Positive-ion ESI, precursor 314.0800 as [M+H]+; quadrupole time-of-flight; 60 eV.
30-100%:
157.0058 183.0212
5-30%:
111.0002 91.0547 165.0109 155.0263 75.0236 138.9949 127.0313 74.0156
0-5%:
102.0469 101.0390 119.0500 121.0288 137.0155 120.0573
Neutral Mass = 313.0717
Precursor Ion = C14H17ClNO5+
Diagnostic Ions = 91.0547 = benzyl/tropylium
Formula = C14H16ClNO5
Rdbe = 7
Groups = carboxylic acid, amide, benzene ring, aryl chloride
Smiles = CC(C)(NC(=O)Cc1cc(Cl)c2c(c1)OCCO2)C(=O)O
